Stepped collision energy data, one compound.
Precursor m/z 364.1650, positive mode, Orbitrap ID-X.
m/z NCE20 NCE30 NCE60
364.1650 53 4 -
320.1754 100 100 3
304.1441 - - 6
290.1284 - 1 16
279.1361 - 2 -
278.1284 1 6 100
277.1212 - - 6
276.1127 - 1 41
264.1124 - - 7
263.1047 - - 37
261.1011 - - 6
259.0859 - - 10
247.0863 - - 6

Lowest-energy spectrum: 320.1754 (C20H22N3O+) on top. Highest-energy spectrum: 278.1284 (C17H16N3O+) on top.
- Note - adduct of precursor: [M+H]+
- Fragmentation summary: 320.1754 C20H22N3O+, 290.1284 C18H16N3O+, 278.1284 C17H16N3O+, 276.1127 C17H14N3O+, 259.0859 C17H11N2O+
- What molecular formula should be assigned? C21H21N3O3
- Which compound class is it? Quinoline carboxylic acids
- Which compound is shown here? Ozenoxacin
- Best-matching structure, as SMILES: CNc1ncc(-c2ccc3c(=O)c(C(=O)O)cn(C4CC4)c3c2C)cc1C
